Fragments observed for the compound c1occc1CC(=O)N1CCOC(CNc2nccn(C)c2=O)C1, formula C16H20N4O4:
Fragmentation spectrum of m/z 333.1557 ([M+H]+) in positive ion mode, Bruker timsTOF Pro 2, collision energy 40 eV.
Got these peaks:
74.0607 (2, C3H8NO+), 80.0499 (3, C5H6N+), 81.0339 (17, C5H5O+), 100.0762 (20, C5H10NO+), 109.0289 (12, C6H5O2+), 111.0557 (6, C5H7N2O+), 126.0668 (5, C5H8N3O+), 136.0876 (3, C7H10N3+), 138.0670 (39, C6H8N3O+), 152.0827 (5, C7H10N3O+), 153.0554 (5, C8H9O3+), 164.0824 (100, C8H10N3O+), 182.0934 (37, C8H12N3O2+), 225.1359 (49, C10H17N4O2+), 251.1147 (3, C11H15N4O3+), 333.1565 (6, C16H21N4O4+)
